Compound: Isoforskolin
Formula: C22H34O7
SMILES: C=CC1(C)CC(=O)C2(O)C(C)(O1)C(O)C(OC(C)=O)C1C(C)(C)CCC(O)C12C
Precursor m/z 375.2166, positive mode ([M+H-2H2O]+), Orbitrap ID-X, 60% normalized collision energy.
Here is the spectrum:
m/z       I
65.038    0.11
67.054    1.00
91.054    0.20
95.049    0.60
105.070   0.10
107.085   0.10
119.085   0.21
133.101   0.24
